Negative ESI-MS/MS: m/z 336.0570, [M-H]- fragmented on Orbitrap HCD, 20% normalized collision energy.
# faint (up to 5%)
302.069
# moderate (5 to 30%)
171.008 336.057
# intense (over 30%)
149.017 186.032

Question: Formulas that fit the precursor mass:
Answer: C11H15NO11 (-0.7 ppm), C16H8F5N3 (+1.3 ppm), C15H16ClN3O2S (-2.7 ppm); 48 CHNOPSFCl formulas within 5 ppm
Question: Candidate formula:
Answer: C15H16ClN3O2S
Question: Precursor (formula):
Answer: C15H15ClN3O2S-
Question: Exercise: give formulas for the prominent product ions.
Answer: 186.032 C8H9ClNO2-
Question: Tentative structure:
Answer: COc1cc(NC(=S)NCc2cccnc2)c(OC)cc1Cl
